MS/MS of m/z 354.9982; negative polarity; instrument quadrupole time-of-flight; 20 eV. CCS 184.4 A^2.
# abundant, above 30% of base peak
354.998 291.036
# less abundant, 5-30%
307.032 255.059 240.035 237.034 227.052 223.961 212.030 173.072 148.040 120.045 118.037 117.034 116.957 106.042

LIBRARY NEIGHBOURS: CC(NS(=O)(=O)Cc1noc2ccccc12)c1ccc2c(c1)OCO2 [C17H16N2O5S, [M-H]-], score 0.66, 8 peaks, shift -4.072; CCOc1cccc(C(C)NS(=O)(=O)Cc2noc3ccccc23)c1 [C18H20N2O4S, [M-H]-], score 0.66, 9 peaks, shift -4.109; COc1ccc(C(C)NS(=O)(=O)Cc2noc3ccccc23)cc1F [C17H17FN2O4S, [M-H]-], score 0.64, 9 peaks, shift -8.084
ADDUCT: [M-H]-
CANDIDATE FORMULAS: C14H13ClN2O3S2 (-0.4 ppm), C20H2F6 (-1.7 ppm), C13H8ClF2N4O2P (+3.7 ppm), C16H9N2O4PS (+9.6 ppm); 164 CHNOPSFCl formulas within 10 ppm
FORMULA: C14H13ClN2O3S2
PRECURSOR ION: C14H12ClN2O3S2-
FRAGMENTS: 237.034 C10H9N2O3S-, 223.961 C6H7ClNO2S2-, 117.034 C8H5O-
GROUPS: sulfonamide, benzene ring, thiophene, aryl chloride
SMILES: CC(NS(=O)(=O)Cc1noc2ccccc12)c1ccc(Cl)s1
